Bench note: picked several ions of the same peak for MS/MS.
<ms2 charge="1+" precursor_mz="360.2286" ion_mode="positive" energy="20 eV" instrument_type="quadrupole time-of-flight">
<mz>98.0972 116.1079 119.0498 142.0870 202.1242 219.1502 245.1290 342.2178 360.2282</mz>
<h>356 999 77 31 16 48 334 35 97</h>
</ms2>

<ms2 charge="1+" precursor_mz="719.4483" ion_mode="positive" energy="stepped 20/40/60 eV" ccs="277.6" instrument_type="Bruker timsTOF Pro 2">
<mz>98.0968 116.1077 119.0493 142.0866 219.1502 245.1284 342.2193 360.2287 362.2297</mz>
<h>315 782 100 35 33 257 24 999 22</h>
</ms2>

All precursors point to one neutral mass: 359.2213 from 360.2286 as [M+H]+; 359.2205 from 719.4483 as [2M+H]+.
- What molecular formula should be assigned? C20H29N3O3
- Major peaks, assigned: from the [2M+H]+ precursor, 360.2287 C20H30N3O3+, 245.1284 C14H17N2O2+, 119.0493 C8H7O+, 116.1077 C6H14NO+, 98.0968 C6H12N+
- What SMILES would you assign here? Cc1ccc(C(=O)N2CCC(NC(=O)N3CCCC(C)(O)C3)CC2)cc1
